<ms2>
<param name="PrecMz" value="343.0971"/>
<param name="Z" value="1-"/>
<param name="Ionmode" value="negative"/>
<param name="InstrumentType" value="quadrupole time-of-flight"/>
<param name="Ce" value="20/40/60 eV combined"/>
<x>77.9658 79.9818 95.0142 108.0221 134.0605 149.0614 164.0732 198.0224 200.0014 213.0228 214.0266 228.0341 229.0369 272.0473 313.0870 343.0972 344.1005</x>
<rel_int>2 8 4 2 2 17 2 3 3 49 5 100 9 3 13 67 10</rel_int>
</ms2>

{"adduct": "[M-H]-", "candidate_formulas": "C14H20N2O6S (+0.5 ppm), C13H15F3N6S (+3.7 ppm), C10H16N8O4S (+8.3 ppm), C20H13FN4O (-8.6 ppm), C14H21ClN4O2S (-8.7 ppm); 90 CHNOPSFCl formulas within 10 ppm", "formula": "C14H20N2O6S", "fragments": "228.0341 C9H10NO4S-; 213.0228 C9H9O4S-; 149.0614 C9H9O2-", "groups": "amide, sulfonamide, benzene ring", "smiles": "CONC(=O)CCCNS(=O)(=O)c1ccc2c(c1)OCCCO2"}
